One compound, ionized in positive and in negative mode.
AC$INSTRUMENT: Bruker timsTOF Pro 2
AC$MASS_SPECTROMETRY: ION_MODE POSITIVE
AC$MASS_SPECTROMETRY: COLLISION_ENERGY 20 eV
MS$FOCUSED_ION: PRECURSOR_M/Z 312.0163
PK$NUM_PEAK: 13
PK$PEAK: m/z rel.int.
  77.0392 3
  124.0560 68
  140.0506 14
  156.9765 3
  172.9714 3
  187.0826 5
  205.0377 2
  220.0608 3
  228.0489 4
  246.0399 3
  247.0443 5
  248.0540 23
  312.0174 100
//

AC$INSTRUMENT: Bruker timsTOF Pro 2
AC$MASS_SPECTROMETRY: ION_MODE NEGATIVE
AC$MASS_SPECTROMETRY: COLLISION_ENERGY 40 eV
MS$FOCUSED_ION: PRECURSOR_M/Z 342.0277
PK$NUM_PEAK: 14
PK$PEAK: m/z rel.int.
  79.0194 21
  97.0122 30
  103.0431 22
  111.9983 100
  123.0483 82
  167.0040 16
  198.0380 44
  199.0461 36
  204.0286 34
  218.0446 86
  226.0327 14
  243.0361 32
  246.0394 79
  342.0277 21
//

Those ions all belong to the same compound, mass 343.0352 from 312.0163 as [M+H-CH3OH]+; 343.0350 from 342.0277 as [M-H]-.
Formula: C14H14FNO4S2
Fragments: from the [M+H-CH3OH]+ precursor, 124.0560 C7H7FN+
Smiles: COC(=O)c1scc(C)c1S(=O)(=O)Nc1ccc(C)cc1F
